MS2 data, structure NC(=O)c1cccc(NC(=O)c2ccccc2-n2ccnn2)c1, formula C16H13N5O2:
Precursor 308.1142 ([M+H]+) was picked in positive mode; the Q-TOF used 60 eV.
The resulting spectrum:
strong (>30%): 89.039 116.050
medium (5-30%): 76.031 91.055 104.026 139.055 140.051 205.077
